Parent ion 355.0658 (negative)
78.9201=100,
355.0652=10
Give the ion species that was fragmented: [M-H]-
Determine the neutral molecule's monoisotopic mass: 356.0736
Which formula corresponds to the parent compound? C15H21BrN2O3
Which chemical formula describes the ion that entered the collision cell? C15H20BrN2O3-
Which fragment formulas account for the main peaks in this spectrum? 78.9201 Br-
Output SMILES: Cc1oc(Br)cc1C(=O)NC1CCCC1N1CCC(O)C1
Instrument: Bruker timsTOF Pro 2
Energy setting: 20/40/60 eV combined
CCS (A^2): 176.4
